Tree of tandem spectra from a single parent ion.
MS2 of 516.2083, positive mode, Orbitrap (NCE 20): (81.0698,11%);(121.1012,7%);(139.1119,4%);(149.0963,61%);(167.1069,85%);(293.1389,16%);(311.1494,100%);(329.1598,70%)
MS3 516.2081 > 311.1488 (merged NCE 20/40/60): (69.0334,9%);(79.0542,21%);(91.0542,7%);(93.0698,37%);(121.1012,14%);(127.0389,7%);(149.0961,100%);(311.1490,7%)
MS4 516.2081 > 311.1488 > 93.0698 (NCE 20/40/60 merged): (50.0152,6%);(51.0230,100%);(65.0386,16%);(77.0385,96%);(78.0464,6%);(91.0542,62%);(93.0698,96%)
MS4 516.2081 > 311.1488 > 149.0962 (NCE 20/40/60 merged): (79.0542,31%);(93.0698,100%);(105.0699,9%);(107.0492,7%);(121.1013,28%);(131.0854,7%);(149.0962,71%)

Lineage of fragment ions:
C23H34NO12+ -(C7H11NO6)-> C16H23O6+ -(C9H14O6)-> C7H9+
C23H34NO12+ -(C7H11NO6)-> C16H23O6+ -(C6H10O5)-> C10H13O+
- Precursor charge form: [M+NH4]+
- Identify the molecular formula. C23H30O12
- Is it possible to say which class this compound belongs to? Saccharolipids
- Natural-product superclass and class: Shikimates and Phenylpropanoids > Phenolic acids (C6-C1) > Gallotannins
- What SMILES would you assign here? CC(C)(O)C1CC=C(C(=O)OCC2OC(Oc3c(O)cc(C(=O)O)cc3O)C(O)C(O)C2O)CC1
- Taxonomic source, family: Myrtaceae
